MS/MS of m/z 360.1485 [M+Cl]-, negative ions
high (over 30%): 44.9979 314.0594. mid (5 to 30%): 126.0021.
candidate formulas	C19H23N3O2 (+0.2 ppm), C11H27N5O4S (+2.2 ppm), C14H26F3N3S (-2.6 ppm), C13H29Cl2N5 (-2.8 ppm), C17H28NO3P (-4.9 ppm); 14 CHNOPSFCl formulas within 5 ppm
formula	C19H23N3O2
smiles	O=C(NCc1ccccc1)c1ccc(=O)n(CCN2CCCC2)c1
name	N-BENZYL-6-OXO-1-[2-(PYRROLIDIN-1-YL)ETHYL]-1,6-DIHYDROPYRIDINE-3-CARBOXAMIDE
instrument	Orbitrap ID-X
collision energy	NCE 20
